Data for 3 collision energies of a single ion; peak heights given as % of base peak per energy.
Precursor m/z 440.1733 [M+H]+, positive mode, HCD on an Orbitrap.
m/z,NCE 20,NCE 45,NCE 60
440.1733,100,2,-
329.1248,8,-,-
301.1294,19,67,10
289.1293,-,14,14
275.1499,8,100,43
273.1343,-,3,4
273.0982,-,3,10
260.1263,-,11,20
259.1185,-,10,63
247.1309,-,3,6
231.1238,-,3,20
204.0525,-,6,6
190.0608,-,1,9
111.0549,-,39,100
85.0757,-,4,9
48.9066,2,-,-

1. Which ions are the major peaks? 301.1294 C15H17N4O3+, 289.1293 C14H17N4O3+, 275.1499 C14H19N4O2+, 273.0982 C13H13N4O3+, 259.1185 C13H15N4O2+, 231.1238 C12H15N4O+
2. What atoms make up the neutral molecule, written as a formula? C22H22FN5O4
3. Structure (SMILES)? CCCc1nc2c3cc(OC)c(OC)cc3n(CC(=O)Nc3ccc(F)cc3)c(=O)n2n1
